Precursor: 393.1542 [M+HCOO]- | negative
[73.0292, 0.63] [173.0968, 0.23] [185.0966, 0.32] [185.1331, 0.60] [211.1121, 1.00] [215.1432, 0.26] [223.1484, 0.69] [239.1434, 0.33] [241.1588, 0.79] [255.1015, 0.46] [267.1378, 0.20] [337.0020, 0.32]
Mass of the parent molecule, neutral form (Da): 348.1573
Deduce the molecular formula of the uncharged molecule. C19H24O6
Any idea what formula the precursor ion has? C20H25O8-
Which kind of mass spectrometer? Orbitrap ID-X
Collision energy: NCE 60%
